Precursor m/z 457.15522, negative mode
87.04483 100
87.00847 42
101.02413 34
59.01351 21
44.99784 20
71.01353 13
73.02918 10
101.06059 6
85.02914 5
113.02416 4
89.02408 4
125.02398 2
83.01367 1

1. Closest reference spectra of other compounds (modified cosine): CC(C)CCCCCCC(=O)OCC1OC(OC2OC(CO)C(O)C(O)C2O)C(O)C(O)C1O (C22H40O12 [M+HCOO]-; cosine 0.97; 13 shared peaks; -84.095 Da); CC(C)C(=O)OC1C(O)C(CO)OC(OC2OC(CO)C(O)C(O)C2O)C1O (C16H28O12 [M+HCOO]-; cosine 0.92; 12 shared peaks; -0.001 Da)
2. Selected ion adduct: [M+HCOO]-
3. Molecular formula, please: C16H28O12
4. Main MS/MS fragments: 101.02413 C4H5O3-, 87.04483 C4H7O2-, 87.00847 C3H3O3-
5. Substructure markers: 113.02416 = hexuronic-acid or hexose ring fragment; 59.01351 = acetate or sugar cross-ring ion
6. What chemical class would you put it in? Organooxygen compounds / Carbohydrates and carbohydrate conjugates
7. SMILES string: CC(C)C(=O)OCC1OC(OC2OC(CO)C(O)C(O)C2O)C(O)C(O)C1O
8. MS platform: Orbitrap ID-X
9. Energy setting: NCE 60%
